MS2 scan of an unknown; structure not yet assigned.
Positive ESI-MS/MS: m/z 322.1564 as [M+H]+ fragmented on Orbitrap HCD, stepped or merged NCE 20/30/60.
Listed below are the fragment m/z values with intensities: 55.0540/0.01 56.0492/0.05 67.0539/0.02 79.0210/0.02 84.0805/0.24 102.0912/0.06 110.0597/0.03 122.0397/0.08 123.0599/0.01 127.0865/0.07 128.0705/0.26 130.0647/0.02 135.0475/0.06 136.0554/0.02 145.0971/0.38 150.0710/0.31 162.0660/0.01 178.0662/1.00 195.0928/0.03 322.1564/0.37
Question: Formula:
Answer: C16H20FN3O3
Question: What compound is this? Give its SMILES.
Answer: O=C(NC1CC(=O)N(c2cccc(F)c2)C1)N1CCC(O)CC1
